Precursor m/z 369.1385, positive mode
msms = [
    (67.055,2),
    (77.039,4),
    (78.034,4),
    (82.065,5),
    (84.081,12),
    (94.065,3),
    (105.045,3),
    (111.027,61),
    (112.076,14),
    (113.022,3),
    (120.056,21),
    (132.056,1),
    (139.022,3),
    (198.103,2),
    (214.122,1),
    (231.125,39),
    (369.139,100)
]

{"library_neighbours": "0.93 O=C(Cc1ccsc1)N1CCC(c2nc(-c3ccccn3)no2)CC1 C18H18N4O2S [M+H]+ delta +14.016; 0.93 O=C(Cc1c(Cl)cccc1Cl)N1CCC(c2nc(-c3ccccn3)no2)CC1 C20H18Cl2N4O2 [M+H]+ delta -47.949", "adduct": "[M+H]+", "neutral_mass": "368.1307", "formula": "C19H20N4O2S", "precursor_ion": "C19H21N4O2S+", "fragments": "231.125 C12H15N4O+, 120.056 C6H6N3+, 111.027 C6H7S+", "rdbe": "12", "groups": "amide; pyridine; piperidine; thiophene", "smiles": "Cc1sccc1CC(=O)N1CCC(c2nc(-c3ccccn3)no2)CC1", "instrument": "Bruker timsTOF Pro 2", "collision_energy": "20/40/60 eV combined", "ccs": "173.9"}
